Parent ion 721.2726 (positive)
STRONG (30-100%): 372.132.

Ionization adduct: [2M+Na]+. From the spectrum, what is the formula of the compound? C20H19N3O3. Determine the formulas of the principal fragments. 372.132 C20H19N3NaO3+. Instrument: Bruker timsTOF Pro 2. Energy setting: 20/40/60 eV combined. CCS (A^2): 263.8.
